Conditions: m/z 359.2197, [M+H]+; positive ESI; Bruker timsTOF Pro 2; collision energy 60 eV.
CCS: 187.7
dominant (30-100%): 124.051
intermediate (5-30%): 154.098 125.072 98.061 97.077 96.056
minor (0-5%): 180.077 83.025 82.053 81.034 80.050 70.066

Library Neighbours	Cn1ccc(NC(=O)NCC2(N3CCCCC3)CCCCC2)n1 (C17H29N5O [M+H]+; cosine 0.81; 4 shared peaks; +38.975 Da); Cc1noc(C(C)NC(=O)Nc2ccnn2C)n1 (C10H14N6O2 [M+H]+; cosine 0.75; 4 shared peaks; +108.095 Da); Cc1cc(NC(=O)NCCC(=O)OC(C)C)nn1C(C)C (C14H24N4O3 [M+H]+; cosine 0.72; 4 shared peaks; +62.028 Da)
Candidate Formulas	C20H29F3O2 (+1.3 ppm), C18H26N6O2 (+2.0 ppm), C20H32F2OS (-4.9 ppm); 41 CHNOPSFCl formulas within 10 ppm
Formula	C18H26N6O2
Precursor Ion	C18H27N6O2+
Fragments	125.072 C6H9N2O+; 124.051 C5H6N3O+; 96.056 C4H6N3+
Diagnostic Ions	70.066 = pyrrolinium (proline/pyrrolidine immonium)
Groups	urea, pyrrolidine, pyrazole
Smiles	Cc1noc(C2CCN(C(=O)Nc3nn(C4CCCCC4)cc3C)C2)n1
Name	N-(1-cyclohexyl-4-methyl-1H-pyrazol-3-yl)-3-(3-methyl-1,2,4-oxadiazol-5-yl)pyrrolidine-1-carboxamide
